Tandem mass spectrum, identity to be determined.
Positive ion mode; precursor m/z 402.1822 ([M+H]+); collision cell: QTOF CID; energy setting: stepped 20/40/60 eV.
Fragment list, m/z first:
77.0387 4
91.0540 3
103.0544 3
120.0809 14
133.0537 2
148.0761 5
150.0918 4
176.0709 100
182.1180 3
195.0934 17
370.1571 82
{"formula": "C21H24FN3O4", "smiles": "CCCc1c(C(=O)Nc2ccc(F)c(N3CCCC3=O)c2)[nH]c(C)c1C(=O)OC"}
